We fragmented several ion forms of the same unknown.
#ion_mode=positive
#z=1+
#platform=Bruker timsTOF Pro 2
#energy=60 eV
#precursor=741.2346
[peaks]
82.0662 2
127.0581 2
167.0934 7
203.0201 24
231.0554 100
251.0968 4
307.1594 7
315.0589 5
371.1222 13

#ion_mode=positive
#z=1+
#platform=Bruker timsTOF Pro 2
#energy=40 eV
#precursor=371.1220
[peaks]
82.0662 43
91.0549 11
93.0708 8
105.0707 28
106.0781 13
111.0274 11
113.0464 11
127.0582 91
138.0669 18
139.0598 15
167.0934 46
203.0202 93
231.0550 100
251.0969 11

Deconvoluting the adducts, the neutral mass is 370.1137 from 741.2346 as [2M+H]+; 370.1147 from 371.1220 as [M+H]+.
Question: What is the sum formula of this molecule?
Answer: C15H22N4O3S2
Question: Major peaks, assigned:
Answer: from the [M+H]+ precursor, 167.0934 C7H11N4O+; 138.0669 C6H8N3O+; 127.0582 C7H11S+; 82.0662 C5H8N+
Question: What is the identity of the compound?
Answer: 5-{1-[(5-tert-butylthiophen-2-yl)sulfonyl]piperidin-4-yl}-2,3-dihydro-1H-1,2,4-triazol-3-one
Question: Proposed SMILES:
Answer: CC(C)(C)c1ccc(S(=O)(=O)N2CCC(c3nc(=O)[nH][nH]3)CC2)s1
